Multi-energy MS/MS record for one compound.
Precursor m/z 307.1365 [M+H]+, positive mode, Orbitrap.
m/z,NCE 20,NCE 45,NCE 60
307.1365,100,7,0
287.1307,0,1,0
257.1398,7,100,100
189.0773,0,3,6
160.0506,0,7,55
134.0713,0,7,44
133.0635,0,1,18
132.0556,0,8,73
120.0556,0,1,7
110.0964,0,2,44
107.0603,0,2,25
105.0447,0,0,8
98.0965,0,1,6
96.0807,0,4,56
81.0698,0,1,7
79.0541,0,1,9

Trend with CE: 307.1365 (C15H17F2N4O+) dominant early, 257.1398 (C14H17N4O+) dominant late.
1. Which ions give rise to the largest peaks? 257.1398 C14H17N4O+, 160.0506 C8H6N3O+, 134.0713 C7H8N3+, 133.0635 C7H7N3+, 132.0556 C7H6N3+, 110.0964 C7H12N+, 96.0807 C6H10N+
2. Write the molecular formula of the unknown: C15H16F2N4O
3. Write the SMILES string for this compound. C1C(F)(F)C12CCN(C(=O)Cn1ncc3ncccc31)CC2
